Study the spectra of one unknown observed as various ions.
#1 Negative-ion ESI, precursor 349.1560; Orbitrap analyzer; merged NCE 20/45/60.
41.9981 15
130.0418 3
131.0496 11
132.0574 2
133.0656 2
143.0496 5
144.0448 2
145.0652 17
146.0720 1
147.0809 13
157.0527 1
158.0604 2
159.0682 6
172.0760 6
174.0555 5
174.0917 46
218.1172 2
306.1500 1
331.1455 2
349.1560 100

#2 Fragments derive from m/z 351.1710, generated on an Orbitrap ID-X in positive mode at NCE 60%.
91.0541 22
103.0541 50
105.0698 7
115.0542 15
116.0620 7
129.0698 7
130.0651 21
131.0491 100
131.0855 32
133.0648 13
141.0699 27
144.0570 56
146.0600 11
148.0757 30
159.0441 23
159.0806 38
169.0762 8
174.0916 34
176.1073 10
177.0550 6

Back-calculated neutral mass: 350.1633 from 349.1560 as [M-H]-; 350.1637 from 351.1710 as [M+H]+.
Question: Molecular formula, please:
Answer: C21H22N2O3
Question: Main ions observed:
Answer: from the [M+H]+ precursor, 174.0916 C11H12NO+, 159.0806 C11H11O+, 144.0570 C10H8O+, 131.0491 C9H7O+, 103.0541 C8H7+
Question: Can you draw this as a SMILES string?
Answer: C12(CC1)CN(C(=O)CCc1ccccc1C(N)=O)Cc1ccc(O)cc12
